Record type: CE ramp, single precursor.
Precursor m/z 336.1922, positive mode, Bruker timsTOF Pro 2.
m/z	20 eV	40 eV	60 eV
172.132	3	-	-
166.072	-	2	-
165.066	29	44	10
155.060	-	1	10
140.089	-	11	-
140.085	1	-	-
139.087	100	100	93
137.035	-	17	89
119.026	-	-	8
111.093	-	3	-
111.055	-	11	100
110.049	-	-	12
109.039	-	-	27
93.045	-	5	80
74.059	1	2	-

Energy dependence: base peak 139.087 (C7H11N2O+) at low CE -> 111.055 (C5H7N2O+) at high CE.
Adduct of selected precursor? [M+H]+
What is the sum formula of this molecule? C17H25N3O4
Which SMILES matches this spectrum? CCn1cccc(NC(=O)NC2CCOC3(CCOCC3)C2)c1=O
